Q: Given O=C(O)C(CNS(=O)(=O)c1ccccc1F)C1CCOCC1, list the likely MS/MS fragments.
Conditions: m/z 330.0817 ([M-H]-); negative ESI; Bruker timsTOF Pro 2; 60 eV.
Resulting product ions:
77.9649: 100 = NO2S-
110.0405: 38
153.9966: 38 = C6H4NO2S-
174.0027: 29 = C6H5FNO2S-
90.0341: 12 = C6H4N-
95.0295: 9 = C6H4F-
106.0292: 5 = C6H4NO-
78.0336: 3 = C5H4N-
75.0229: 3 = C6H3-
79.9802: 2 = H2NO2S-
111.0236: 2
Collision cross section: 171.4
